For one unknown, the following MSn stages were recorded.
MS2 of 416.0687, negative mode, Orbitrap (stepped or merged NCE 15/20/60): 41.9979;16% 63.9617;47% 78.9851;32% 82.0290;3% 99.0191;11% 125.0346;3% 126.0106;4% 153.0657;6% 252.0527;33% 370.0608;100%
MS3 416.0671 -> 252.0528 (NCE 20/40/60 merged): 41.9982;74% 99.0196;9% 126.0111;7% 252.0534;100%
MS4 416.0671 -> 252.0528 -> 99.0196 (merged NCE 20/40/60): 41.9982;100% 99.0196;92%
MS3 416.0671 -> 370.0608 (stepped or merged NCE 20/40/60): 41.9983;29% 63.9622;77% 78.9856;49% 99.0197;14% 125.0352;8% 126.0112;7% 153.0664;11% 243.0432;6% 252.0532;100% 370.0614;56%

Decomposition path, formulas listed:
C16H19ClN3O6S- -(CH2O2)-> C15H17ClN3O4S-
Q: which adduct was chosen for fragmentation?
[M+HCOO]-
Which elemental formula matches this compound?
C15H18ClN3O4S
Proposed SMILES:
O=C(CN1CCN(c2cccc(Cl)c2)C1=O)NC1CCS(=O)(=O)C1
